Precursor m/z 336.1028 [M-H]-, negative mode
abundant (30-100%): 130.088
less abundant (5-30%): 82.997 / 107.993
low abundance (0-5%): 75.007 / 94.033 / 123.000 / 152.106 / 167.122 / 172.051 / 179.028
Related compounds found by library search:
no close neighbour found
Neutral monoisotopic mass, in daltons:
337.1096
Formula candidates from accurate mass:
C15H19N3O4S (+1.3 ppm), C18H16ClN5 (+1.9 ppm), C13H21FNO6P (+3.0 ppm), C10H20ClN7O2S (+3.9 ppm), C17H20ClNO4 (+5.9 ppm); 67 CHNOPSFCl formulas within 10 ppm
Give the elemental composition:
C15H19N3O4S
Which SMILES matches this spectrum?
CC(C)(C)C(NC(=O)CCc1nnc(-c2ccsc2)o1)C(=O)O
Identified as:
3,3-dimethyl-2-{3-[5-(thiophen-3-yl)-1,3,4-oxadiazol-2-yl]propanamido}butanoic acid
Instrument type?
Bruker timsTOF Pro 2
CE:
60 eV
Collision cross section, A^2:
177.4
